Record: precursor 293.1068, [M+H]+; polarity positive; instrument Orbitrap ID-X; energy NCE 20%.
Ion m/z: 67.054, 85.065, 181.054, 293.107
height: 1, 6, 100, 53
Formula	C13H16N4O2S
Fragments	181.054 C7H9N4S+, 85.065 C5H9O+
Smiles	Cn1cc(-c2csc(NC(=O)C3CCOCC3)n2)cn1
